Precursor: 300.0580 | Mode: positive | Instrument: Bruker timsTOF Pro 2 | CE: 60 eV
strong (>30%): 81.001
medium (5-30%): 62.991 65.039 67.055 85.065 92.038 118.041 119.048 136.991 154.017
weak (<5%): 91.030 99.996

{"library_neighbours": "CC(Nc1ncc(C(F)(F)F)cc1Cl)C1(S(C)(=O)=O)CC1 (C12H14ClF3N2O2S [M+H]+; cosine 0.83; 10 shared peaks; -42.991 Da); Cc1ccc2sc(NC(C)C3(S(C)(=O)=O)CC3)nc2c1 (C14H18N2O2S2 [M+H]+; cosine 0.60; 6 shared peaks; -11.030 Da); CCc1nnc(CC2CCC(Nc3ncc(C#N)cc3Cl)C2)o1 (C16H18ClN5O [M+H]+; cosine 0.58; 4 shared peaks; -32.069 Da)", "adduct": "[M+H]+", "formula": "C12H14ClN3O2S", "fragments": "154.017 C6H5ClN3+, 118.041 C6H4N3+, 81.001 CH5O2S+", "smiles": "c1nc(NC(C)C2(S(C)(=O)=O)CC2)c(Cl)cc1C#N"}
